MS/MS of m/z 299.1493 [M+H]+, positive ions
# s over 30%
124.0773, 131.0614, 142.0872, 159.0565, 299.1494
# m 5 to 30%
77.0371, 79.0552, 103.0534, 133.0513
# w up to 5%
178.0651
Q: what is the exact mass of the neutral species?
298.1430
Molecular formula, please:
C16H18N4O2
Elemental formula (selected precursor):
C16H19N4O2+
Substructure-indicative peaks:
77.0371 = phenyl
Best-matching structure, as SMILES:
O=C1CCCN1C1CN(C(=O)Cc2ccc3cn[nH]c3c2)C1
Instrument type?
Bruker timsTOF Pro 2
Which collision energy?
20/40/60 eV combined
CCS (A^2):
138.9
